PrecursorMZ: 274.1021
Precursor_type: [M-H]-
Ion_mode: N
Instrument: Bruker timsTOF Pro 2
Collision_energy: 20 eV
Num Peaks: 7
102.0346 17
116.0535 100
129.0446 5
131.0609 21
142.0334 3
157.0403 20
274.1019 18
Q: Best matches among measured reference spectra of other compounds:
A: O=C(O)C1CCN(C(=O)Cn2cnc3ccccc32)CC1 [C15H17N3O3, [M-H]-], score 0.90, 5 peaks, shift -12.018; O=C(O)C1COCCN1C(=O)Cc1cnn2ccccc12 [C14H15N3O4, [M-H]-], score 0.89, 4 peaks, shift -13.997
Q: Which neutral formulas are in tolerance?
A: C14H17N3OS (+0.5 ppm), C11H15F2N3O3 (+4.5 ppm), C7H14FN9S (+6.1 ppm), C10H17N3O6 (-8.6 ppm), C14H14FN3O2 (+8.6 ppm); 24 CHNOPSFCl formulas within 10 ppm
Q: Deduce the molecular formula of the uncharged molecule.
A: C14H17N3OS
Q: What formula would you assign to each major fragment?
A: 157.0403 C9H5N2O-; 131.0609 C8H7N2-; 129.0446 C8H5N2-; 116.0535 C5H10NS-; 102.0346 C7H4N-
Q: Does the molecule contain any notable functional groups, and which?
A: nitrile; urea; thioether; benzene ring
Q: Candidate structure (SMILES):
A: N#Cc1cccc(CNC(=O)NC2CCCSC2)c1
Q: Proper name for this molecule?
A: 3-[(3-cyanophenyl)methyl]-1-(thian-3-yl)urea
